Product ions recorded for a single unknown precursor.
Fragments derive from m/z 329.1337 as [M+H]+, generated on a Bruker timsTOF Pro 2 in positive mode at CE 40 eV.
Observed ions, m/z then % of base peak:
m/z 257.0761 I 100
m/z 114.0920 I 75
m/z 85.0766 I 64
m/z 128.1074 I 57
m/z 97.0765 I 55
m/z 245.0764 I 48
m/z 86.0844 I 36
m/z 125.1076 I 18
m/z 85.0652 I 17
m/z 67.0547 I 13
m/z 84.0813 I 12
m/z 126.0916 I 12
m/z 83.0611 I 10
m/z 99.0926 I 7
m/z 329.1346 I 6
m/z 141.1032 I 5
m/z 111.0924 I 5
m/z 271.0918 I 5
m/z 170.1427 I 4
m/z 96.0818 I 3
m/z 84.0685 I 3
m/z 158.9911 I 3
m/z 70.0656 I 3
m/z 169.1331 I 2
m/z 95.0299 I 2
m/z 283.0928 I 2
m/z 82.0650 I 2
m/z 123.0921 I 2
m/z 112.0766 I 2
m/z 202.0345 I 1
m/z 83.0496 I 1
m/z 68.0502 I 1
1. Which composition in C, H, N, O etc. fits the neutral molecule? C15H21FN2O3S
2. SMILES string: O=S(=O)(c1ccc(F)cc1)N1CCN(C2CCOCC2)CC1
3. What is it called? 1-(4-fluorobenzenesulfonyl)-4-(oxan-4-yl)piperazine
